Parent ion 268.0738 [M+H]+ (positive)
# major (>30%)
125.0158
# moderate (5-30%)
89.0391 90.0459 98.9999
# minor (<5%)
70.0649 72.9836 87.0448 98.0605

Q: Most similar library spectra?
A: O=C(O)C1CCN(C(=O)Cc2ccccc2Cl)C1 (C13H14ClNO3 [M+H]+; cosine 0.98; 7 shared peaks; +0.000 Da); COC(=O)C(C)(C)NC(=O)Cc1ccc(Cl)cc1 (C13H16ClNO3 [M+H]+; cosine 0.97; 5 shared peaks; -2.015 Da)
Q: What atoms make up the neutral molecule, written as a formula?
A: C13H14ClNO3
Q: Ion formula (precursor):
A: C13H15ClNO3+
Q: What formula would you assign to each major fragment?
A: 125.0158 C7H6Cl+, 90.0459 C7H6+, 89.0391 C7H5+
Q: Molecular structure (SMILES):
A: O=C(O)C1CCN(C(=O)Cc2cccc(Cl)c2)C1
Q: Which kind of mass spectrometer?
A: Bruker timsTOF Pro 2
Q: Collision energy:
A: 60 eV
Q: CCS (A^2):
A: 160.2
